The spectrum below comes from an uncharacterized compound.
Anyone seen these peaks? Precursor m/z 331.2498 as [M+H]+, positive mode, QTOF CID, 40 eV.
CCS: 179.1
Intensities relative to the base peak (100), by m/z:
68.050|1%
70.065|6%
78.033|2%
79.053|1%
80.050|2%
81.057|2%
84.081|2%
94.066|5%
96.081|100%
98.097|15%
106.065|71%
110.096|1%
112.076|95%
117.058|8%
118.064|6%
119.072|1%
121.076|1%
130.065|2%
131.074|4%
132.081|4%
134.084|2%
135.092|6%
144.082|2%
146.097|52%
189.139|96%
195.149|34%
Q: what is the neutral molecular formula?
C19H30N4O
Structural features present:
lactam, tertiary amine, pyridine, piperidine
Top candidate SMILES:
O=C1CCCN1CCN(C)C1CCN(CCc2ccccn2)CC1
